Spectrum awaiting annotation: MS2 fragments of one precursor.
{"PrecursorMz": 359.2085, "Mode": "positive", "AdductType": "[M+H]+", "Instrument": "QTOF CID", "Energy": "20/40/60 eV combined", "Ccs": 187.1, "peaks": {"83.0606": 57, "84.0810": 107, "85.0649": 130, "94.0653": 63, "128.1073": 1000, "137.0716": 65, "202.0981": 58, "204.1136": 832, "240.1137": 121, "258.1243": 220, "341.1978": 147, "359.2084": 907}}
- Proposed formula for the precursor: C19H27N4O3+
- Assign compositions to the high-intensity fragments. 341.1978 C19H25N4O2+, 258.1243 C14H16N3O2+, 204.1136 C11H14N3O+, 128.1073 C7H14NO+, 85.0649 C5H9O+
- Losses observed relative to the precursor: H2O (water) to 341.1978
- Determine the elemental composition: C19H26N4O3
- Structural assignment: Cc1c(NC(=O)C(C)NCC2CCCO2)c(=O)n(-c2ccccc2)n1C
